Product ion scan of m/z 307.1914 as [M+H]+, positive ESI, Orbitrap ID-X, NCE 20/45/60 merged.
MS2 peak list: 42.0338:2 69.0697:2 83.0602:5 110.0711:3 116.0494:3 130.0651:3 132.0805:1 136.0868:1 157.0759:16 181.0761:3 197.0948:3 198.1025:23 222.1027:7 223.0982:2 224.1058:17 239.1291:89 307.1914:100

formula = C19H22N4
smiles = Cc1cc(NC2CCCC2)n2nc(C)c(-c3ccccc3)c2n1
